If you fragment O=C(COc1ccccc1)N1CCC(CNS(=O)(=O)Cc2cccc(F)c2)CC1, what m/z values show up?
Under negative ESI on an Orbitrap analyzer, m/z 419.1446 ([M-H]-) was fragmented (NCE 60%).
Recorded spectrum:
|| M/Z || abundance || ion ||
|| 285.1061 || 0.03 ||  ||
|| 175.0537 || 0.39 ||  ||
|| 126.9948 || 0.03 ||  ||
|| 111.0921 || 0.57 ||  ||
|| 93.0338 || 0.24 ||  ||
|| 91.9805 || 0.37 || CH2NO2S- ||
|| 64.9696 || 1.00 || HO2S- ||
|| 63.9618 || 0.82 || O2S- ||
|| 61.9700 || 0.03 || NOS- ||
